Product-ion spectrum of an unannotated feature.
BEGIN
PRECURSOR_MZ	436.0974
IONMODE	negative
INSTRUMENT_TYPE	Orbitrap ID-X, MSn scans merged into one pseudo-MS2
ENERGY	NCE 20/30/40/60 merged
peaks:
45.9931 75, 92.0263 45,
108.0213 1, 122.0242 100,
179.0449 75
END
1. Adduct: [M+HCOO]-
2. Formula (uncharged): C21H17N3O3S
3. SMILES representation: CN(C(=O)c1cccc([N+](=O)[O-])c1)C(c1cccs1)c1c[nH]c2ccccc12
